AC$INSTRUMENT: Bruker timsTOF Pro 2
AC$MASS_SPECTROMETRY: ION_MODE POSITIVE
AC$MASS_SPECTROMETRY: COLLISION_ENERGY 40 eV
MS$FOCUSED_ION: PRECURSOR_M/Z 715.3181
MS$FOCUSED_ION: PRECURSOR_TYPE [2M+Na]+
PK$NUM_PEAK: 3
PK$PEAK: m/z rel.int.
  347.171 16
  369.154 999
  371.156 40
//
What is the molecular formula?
C17H22N4O4
Looking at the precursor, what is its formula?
C34H44N8NaO8+
